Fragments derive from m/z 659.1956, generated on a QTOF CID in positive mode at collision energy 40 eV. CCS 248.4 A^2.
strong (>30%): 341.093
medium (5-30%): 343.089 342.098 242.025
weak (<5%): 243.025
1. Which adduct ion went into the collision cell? [2M+Na]+
2. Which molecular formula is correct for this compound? C16H18N2O3S
3. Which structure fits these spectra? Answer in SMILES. CCCN(CC(=O)O)C(=O)c1cccc(-c2nc(C)cs2)c1
